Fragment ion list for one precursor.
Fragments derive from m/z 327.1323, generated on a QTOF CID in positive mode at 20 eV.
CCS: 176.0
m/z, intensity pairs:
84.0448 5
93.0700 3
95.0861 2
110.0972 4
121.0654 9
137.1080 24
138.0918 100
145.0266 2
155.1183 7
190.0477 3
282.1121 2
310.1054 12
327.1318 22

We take [M+H]+, so the intact neutral weighs 327.1323 - 1.0073 = 326.1250 Da.
The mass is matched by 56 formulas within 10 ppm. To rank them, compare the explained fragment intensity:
C11H15FN8O3 -0.3 ppm, 100%
C13H18F4N2O3 -1.0 ppm, 100%
C12H19N6O3P -1.8 ppm, 100%
C16H17F3N2O2 +2.5 ppm, 100%
C14H14N8O2 +3.2 ppm, 100%
Both C16H17F3N2O2 and C14H14N8O2 account for the product ions equally. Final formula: C16H17F3N2O2 (+2.5 ppm, RDBE 8).
Working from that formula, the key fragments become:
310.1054 C16H15F3NO2+, loss of ammonia (H3N)
190.0477 C8H7F3NO+, loss of C8H11NO
155.1183 C8H15N2O+, loss of C8H3F3O
138.0918 C8H12NO+, loss of C8H6F3NO
110.0972 C7H12N+, loss of C9H6F3NO2
93.0700 C7H9+, loss of C9H9F3N2O2
84.0448 C4H6NO+, loss of C12H12F3NO
Bond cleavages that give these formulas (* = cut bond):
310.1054 *C(=O)CCC(NC(=O)Cc1cc(F)c(F)cc1F)C(*)C1CC1
190.0477 *NC(=O)Cc1cc(F)c(F)cc1F
155.1183 *NC1CCC(=O)NC1C1CC1
138.0918 *C1CCC(=O)NC1C1CC1
The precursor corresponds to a C16H17F3N2O2 species with structure O=C(Cc1cc(F)c(F)cc1F)NC1CCC(=O)NC1C1CC1.
